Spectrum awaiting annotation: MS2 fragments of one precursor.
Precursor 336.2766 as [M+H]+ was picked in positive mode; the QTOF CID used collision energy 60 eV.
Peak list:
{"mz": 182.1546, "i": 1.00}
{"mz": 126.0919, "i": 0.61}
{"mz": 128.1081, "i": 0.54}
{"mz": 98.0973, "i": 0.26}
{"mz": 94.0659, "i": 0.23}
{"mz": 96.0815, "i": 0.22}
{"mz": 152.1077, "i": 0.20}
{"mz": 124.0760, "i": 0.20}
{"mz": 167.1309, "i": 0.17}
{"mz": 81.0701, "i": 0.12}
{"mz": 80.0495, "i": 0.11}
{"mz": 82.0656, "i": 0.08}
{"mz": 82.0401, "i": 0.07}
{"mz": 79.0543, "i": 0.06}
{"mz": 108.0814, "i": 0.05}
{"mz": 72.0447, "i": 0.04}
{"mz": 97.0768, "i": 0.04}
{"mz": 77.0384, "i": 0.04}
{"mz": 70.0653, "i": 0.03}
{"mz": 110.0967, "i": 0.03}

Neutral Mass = 335.2685
Formula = C18H33N5O
Rdbe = 5
Smiles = CC(C)(C)C(=O)N1CCN(Cc2cn(C(C)(C)C)nn2)C(C)(C)C1
